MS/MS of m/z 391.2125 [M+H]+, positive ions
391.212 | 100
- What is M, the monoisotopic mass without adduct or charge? 390.2056
- Formulas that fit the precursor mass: C23H26N4O2 (-0.9 ppm), C13H32FN4O6P (+2.2 ppm), C10H31ClN10O2S (+3.0 ppm), C17H32Cl2N6 (-3.4 ppm), C16H31FN6S2 (+4.2 ppm); 36 CHNOPSFCl formulas within 5 ppm
- Molecular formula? C23H26N4O2
- Which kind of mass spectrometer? Orbitrap ID-X
- Collision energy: NCE 20
